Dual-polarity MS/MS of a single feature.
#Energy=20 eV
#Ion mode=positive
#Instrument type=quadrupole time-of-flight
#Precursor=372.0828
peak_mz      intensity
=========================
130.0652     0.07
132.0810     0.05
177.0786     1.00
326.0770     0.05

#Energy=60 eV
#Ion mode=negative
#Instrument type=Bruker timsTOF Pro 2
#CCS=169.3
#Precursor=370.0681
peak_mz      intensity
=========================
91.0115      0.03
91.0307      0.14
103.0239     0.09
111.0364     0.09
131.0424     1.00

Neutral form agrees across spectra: 371.0755 from 372.0828 as [M+H]+, 371.0754 from 370.0681 as [M-H]-.
formula: C15H15F2N3O4S
fragments: from the [M-H]- precursor, 131.0424 C5H5F2N2-, 111.0364 C5H4FN2-, 91.0307 C5H3N2-
smiles: O=C(O)C1CCN(S(=O)(=O)c2cnn(CC(F)F)c2)c2ccccc21
